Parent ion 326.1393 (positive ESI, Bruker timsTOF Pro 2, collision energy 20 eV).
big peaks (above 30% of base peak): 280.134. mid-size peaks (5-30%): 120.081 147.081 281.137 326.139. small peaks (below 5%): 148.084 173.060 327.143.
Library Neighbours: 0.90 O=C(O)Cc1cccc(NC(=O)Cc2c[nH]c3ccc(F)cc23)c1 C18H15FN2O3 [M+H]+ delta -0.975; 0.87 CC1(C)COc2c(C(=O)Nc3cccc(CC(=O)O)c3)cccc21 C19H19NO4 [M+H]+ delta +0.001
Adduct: [M+H]+
Neutral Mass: 325.1314
Candidate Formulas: C19H19NO4 (+1.9 ppm), C14H20ClN5O2 (+4.5 ppm), C17H16FN5O (-5.7 ppm); 44 CHNOPSFCl formulas within 10 ppm
Formula: C19H19NO4
Precursor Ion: C19H20NO4+
Fragments: 280.134 C18H18NO2+; 147.081 C10H11O+; 120.081 C8H10N+
Neutral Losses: CH2O2 (formic acid (or H2O + CO)) to 280.134
Smiles: Cc1cc2c(cc1C)C(C(=O)Nc1cccc(CC(=O)O)c1)CO2
